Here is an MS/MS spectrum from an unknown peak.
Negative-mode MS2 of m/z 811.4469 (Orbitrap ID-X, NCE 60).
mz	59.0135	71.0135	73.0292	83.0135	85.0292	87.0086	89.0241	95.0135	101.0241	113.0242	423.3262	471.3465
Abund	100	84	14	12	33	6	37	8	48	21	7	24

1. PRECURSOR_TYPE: [M+HCOO]-
2. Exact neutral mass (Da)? 766.4503
3. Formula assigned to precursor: C42H67O15-
4. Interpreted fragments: 471.3465 C30H47O4-, 113.0242 C5H5O3-, 101.0241 C4H5O3-, 89.0241 C3H5O3-, 85.0292 C4H5O2-, 73.0292 C3H5O2-, 71.0135 C3H3O2-, 59.0135 C2H3O2-
5. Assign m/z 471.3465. C30H47O4-
6. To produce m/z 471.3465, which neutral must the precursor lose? C12H20O11
7. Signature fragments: 113.0242 = hexuronic-acid or hexose ring fragment, 59.0135 = acetate or sugar cross-ring ion
8. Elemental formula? C41H66O13
9. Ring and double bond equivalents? 9
10. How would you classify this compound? Lipids and lipid-like molecules > Prenol lipids > Triterpenoids
11. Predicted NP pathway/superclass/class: Terpenoids; Triterpenoids
12. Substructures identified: carboxylic acid, alcohol, glycoside
13. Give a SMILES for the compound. CC1(C)CCC2(C(=O)O)CCC3(C)C(=CCC4C5(C)CCC(OC6OCC(O)C(O)C6OC6OC(CO)C(O)C(O)C6O)C(C)(CO)C5CCC43C)C2C1
14. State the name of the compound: Cauloside C
15. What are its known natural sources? Hedera taurica, Caulophyllum thalictroides, Caulophyllum robustum, among others
